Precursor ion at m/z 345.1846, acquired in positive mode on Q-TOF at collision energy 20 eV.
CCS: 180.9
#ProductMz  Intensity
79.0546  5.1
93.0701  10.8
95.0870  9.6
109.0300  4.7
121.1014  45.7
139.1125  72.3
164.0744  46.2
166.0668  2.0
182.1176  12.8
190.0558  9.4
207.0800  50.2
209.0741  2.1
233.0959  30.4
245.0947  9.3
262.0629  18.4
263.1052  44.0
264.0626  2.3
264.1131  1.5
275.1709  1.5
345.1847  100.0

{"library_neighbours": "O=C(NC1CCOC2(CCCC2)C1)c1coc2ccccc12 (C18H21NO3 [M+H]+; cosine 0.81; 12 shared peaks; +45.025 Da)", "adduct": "[M+H]+", "candidate_formulas": "C24H24O2 (-0.9 ppm), C16H28N2O4S (+1.0 ppm), C14H31ClFN2O2P (-6.5 ppm), C20H20N6 (+6.9 ppm), C12H30ClN4O3P (+8.5 ppm); 49 CHNOPSFCl formulas within 10 ppm", "formula": "C16H28N2O4S", "fragments": "263.1052 C10H19N2O4S+; 207.0800 C7H15N2O3S+; 164.0744 C6H14NO2S+; 139.1125 C9H15O+; 121.1014 C9H13+", "rdbe": "4", "smiles": "CC1CN(C(=O)NC2CCOC3(CCCC3)C2)CC(C)S1(=O)=O"}
